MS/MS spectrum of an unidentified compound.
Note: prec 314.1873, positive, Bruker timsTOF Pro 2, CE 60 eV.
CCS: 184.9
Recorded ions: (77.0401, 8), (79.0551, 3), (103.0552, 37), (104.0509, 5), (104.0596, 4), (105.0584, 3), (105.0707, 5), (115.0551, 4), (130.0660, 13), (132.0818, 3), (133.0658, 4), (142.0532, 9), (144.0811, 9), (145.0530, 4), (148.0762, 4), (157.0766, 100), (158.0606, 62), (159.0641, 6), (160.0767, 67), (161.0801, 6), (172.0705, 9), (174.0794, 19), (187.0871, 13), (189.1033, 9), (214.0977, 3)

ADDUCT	[M+H]+
PRECURSOR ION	C18H24N3O2+
DIAGNOSTIC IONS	77.0401 = phenyl
FORMULA	C18H23N3O2
RDBE	9
SMILES	CCc1ccc2nc(CC(=O)NC3CCCCC3)[nH]c(=O)c2c1
NAME	N-cyclohexyl-2-(6-ethyl-4-oxo-3,4-dihydroquinazolin-2-yl)acetamide
